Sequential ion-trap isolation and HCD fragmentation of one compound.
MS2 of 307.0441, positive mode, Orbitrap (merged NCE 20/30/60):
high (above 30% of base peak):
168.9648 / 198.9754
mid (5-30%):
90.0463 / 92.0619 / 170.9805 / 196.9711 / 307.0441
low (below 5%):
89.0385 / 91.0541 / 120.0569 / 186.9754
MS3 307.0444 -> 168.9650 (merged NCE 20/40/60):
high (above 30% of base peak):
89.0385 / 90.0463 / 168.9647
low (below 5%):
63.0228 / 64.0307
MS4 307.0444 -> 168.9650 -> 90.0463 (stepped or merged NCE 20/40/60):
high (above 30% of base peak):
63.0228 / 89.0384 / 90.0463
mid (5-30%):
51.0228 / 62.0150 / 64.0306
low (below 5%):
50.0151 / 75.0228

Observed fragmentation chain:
C14H16BrN2O+ -(C7H10N2O)-> C7H6Br+ -(Br)-> C7H6+
Adduct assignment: [M+H]+
Empirical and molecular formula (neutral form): C14H15BrN2O
Proposed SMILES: COc1ccc(Br)cc1CNCc1ccccn1
